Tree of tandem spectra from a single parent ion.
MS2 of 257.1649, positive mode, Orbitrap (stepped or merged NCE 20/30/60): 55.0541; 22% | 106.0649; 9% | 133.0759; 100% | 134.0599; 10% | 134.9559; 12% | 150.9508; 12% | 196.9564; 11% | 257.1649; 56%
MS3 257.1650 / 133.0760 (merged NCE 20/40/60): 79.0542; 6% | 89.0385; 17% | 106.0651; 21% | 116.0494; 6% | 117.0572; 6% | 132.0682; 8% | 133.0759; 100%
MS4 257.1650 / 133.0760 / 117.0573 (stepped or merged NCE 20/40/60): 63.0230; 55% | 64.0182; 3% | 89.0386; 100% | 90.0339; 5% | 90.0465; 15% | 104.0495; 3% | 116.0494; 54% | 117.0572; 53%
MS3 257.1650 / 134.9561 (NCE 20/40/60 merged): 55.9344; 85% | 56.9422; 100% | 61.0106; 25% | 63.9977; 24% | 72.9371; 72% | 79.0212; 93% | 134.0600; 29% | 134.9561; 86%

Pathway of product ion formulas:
C16H21N2O+, minus C8H12O gives C8H9N2+, minus H2N gives C8H7N+
ADDUCT	[M+H]+
FORMULA	C16H20N2O
SMILES	O=C(CC1CCCCC1)Nc1cccc2[nH]ccc12
